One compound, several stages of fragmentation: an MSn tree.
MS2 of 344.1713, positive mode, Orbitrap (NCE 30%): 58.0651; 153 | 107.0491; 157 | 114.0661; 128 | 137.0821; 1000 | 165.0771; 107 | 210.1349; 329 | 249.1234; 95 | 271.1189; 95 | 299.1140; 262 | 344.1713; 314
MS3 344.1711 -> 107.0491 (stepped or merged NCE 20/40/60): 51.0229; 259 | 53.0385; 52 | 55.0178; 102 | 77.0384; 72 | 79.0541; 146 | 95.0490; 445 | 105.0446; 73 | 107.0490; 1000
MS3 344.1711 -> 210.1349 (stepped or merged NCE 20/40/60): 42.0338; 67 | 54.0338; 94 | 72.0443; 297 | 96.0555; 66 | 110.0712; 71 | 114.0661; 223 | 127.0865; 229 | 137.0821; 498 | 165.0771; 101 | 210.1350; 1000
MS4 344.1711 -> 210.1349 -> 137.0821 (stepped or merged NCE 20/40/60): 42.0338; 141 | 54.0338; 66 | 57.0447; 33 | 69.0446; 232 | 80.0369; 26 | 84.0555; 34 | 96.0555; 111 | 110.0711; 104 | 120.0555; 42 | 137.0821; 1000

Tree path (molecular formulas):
C17H22N5O3+ -(C10H15N5O2)-> C7H7O+
C17H22N5O3+ -(C8H6O2)-> C9H16N5O+ -(C3H7NO)-> C6H9N4+
Ionized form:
[M+H]+
Molecular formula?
C17H21N5O3
SMILES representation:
Cc1nnc2n1CC(C(=O)N(C)C)N(C(=O)Cc1cccc(O)c1)C2
